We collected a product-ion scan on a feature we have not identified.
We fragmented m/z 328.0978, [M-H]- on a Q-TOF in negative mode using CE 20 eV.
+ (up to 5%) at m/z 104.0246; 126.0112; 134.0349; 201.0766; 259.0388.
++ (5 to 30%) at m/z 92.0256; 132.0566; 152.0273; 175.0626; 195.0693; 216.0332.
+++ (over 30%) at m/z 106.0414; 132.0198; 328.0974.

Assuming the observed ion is [M-H]-, M is 328.0978 + 1.0073 = 329.1051 Da.
Mass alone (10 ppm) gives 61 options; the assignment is C16H16ClN5O, error +2.2 ppm, RDBE 11.
Fragment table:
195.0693 C10H12ClN2-, loss of C6H3N3O
175.0626 C8H7N4O-, loss of C8H8ClN
152.0273 C8H7ClN-, loss of C8H8N4O
132.0566 C7H6N3-, loss of C9H9ClN2O
132.0198 C6H2N3O-, loss of C10H13ClN2
126.0112 C6H5ClN-, loss of C10H10N4O
106.0414 C5H4N3-, loss of C11H11ClN2O
92.0256 C4H2N3-, loss of C12H13ClN2O
Answer: 1-{2-[4-(3-chlorophenyl)piperazin-1-yl]-2-oxoethyl}-1H-imidazole-2-carbonitrile; C16H16ClN5O; N#Cc1nccn1CC(=O)N1CCN(c2cccc(Cl)c2)CC1
